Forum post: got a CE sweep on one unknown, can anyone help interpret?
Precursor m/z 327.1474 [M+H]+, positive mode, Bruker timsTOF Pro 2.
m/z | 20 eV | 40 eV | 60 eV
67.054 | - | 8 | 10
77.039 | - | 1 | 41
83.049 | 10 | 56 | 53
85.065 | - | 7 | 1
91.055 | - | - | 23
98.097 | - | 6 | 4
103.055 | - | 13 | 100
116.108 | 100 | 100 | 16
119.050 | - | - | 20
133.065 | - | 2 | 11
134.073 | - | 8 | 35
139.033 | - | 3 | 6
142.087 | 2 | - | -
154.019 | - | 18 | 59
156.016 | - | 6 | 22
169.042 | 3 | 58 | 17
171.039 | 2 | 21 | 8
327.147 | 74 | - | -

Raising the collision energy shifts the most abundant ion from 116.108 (C6H14NO+) to 103.055 (C8H7+).
Major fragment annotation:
169.042 C9H10ClO+; 154.019 C8H7ClO+; 133.065 C9H9O+; 119.050 C8H7O+; 116.108 C6H14NO+; 103.055 C8H7+; 91.055 C7H7+; 83.049 C5H7O+
Give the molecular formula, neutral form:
C16H23ClN2O3
Structural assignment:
COc1ccc(Cl)cc1CCNC(=O)N(C)CC1CCOC1
State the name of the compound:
1-[2-(5-chloro-2-methoxyphenyl)ethyl]-3-methyl-3-[(oxolan-3-yl)methyl]urea
